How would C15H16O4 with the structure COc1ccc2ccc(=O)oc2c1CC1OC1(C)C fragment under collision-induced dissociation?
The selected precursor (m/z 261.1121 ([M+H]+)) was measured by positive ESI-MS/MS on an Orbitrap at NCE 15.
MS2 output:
177.0544 3 C10H9O3+
187.0388 2 C11H7O3+
189.0543 100 C11H9O3+
243.1015 29 C15H15O3+
261.1120 25 C15H17O4+
